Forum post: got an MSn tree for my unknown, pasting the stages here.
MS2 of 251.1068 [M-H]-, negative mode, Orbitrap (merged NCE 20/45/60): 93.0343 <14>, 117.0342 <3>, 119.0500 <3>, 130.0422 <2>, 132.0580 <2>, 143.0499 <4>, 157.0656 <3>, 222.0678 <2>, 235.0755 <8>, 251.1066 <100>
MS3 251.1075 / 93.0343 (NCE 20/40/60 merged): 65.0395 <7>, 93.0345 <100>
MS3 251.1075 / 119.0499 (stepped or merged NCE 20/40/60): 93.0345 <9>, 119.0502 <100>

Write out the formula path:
C17H15O2-, minus C11H10O gives C6H5O-
C17H15O2-, minus C9H8O gives C8H7O-
What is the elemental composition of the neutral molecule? C17H16O2. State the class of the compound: Lignans, neolignans and related compounds. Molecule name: (-)-nyasol. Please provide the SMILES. C=CC(C=Cc1ccc(O)cc1)c1ccc(O)cc1. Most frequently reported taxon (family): Asparagaceae.
